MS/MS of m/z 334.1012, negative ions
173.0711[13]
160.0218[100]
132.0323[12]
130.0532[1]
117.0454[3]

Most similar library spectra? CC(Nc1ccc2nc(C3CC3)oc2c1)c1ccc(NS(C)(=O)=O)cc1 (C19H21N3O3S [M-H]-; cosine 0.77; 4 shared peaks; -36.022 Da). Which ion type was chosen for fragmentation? [M-H]-. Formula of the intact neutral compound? C19H17N3OS. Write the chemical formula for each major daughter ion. 173.0711 C10H9N2O-, 160.0218 C9H6NS-, 132.0323 C7H4N2O-. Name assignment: 1-[3-(quinolin-8-ylsulfanyl)propyl]-2,3-dihydro-1H-1,3-benzodiazol-2-one. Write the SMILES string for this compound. O=c1[nH]c2ccccc2n1CCCSc1cccc2cccnc12. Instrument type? Orbitrap ID-X, MSn scans merged into one pseudo-MS2. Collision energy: NCE 20/30/40/60 merged.
